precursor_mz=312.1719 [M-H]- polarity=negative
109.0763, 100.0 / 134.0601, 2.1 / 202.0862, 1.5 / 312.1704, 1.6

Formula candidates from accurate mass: C10H25ClFN7O (-0.4 ppm), C18H23N3O2 (+0.5 ppm), C8H21F2N9O2 (+1.8 ppm), C15H24FN3O3 (-3.2 ppm), C16H28NO3P (-4.8 ppm); 13 CHNOPSFCl formulas within 5 ppm. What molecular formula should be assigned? C18H23N3O2. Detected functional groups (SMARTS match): amide; ketone; benzene ring; pyrazole. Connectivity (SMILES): Cc1c(C)nn(CC(C)C(=O)Nc2ccc(C(C)=O)cc2)c1C. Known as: N-(4-acetylphenyl)-2-methyl-3-(3,4,5-trimethyl-1H-pyrazol-1-yl)propanamide. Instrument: Orbitrap ID-X. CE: NCE 45.
